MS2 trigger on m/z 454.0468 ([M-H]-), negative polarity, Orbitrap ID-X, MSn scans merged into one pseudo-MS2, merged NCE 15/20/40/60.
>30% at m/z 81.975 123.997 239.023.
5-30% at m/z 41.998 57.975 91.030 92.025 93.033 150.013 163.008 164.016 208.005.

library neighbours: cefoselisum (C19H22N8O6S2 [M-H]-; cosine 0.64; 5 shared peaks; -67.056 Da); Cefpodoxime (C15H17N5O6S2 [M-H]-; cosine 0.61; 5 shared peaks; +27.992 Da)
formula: C16H17N5O7S2
fragments: 163.008 C6H3N4S-; 150.013 C6H4N3S-; 123.997 C4H2N3S-; 81.975 C3NS-; 41.998 CNO-
diagnostic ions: 41.998 = cyanate
class: Beta lactams
np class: Amino acids and Peptides > β-lactams > Cephalosporins
name: cefotaxime
smiles: CON=C(C(=O)NC1C(=O)N2C(C(=O)O)=C(COC(C)=O)CSC12)c1csc(N)n1
